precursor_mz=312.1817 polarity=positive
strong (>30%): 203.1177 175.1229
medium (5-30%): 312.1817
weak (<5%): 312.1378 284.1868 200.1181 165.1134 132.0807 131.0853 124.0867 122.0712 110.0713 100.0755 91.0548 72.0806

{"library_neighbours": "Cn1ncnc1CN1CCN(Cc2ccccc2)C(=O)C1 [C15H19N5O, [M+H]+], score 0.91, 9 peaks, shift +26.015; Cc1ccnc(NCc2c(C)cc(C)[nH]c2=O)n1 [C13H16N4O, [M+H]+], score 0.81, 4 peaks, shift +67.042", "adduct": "[M+H]+", "neutral_mass": "311.1746", "formula": "C17H21N5O", "smiles": "O=C1CN(Cc2nnc3n2CCC3)CCN1Cc1ccccc1", "instrument": "Orbitrap ID-X", "collision_energy": "30% (normalized)"}
